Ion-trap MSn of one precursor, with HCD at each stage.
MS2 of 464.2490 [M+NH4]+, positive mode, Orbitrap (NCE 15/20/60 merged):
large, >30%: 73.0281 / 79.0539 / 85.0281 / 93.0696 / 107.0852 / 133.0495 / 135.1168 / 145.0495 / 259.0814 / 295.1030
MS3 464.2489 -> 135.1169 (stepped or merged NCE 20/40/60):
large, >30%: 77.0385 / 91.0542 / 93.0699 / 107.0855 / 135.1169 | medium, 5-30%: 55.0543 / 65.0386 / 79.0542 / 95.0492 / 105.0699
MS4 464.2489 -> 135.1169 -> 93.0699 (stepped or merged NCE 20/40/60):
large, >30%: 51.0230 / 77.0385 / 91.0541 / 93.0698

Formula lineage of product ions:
C21H38NO10+ -(C11H23NO10)-> C10H15+ -(C3H6)-> C7H9+
{"formula": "C21H34O10", "class": "Lipids and lipid-like molecules > Prenol lipids > Terpene glycosides", "np_class": "Terpenoids; Monoterpenoids", "name": "[(1S,5R)-6,6-Dimethylbicyclo[3.1.1]hept-2-en-2-yl]methyl 6-O-alpha-L-arabinopyranosyl-beta-D-glucopyranoside", "smiles": "CC1(C)C2CC=C(COC3OC(COC4OCC(O)C(O)C4O)C(O)C(O)C3O)C1C2", "main_genus": "Rhodiola"}
